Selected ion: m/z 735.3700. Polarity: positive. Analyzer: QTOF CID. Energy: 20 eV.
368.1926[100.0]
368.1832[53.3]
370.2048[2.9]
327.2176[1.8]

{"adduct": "[2M+H]+", "formula": "C20H22FN5O"}
